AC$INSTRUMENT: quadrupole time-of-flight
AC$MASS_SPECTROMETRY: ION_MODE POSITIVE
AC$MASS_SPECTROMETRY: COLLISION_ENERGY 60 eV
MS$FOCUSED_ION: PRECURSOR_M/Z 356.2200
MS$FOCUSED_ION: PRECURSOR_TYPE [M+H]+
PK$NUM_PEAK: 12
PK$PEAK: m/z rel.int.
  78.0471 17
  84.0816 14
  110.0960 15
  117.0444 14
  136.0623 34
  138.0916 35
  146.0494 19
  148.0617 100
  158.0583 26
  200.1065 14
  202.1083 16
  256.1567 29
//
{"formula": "C18H25N7O", "smiles": "c1cc2nncn2nc1N1CCC(C(=O)N2C3CCC2CN(C)C3)CC1", "name": "3-methyl-8-(1-{[1,2,4]triazolo[4,3-b]pyridazin-6-yl}piperidine-4-carbonyl)-3,8-diazabicyclo[3.2.1]octane"}
